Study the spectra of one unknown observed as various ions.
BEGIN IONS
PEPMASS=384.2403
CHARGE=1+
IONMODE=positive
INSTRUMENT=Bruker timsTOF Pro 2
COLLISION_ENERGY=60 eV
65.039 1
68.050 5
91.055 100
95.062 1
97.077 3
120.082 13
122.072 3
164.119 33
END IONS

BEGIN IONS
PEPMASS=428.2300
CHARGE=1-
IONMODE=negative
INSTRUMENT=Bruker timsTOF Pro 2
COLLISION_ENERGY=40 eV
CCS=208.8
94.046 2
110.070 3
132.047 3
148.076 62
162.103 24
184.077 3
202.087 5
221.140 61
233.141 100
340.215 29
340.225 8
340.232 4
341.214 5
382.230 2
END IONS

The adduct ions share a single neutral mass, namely 383.2330 from 384.2403 as [M+H]+; 383.2318 from 428.2300 as [M+HCOO]-.
Formula	C21H29N5O2
Fragments	from the [M+H]+ precursor, 164.119 C9H14N3+; 122.072 C6H8N3+; 120.082 C8H10N+; 91.055 C7H7+; 68.050 C4H6N+
Smiles	CC(=O)N(CCC(=O)NC1CCCn2nc(C(C)C)nc21)Cc1ccccc1
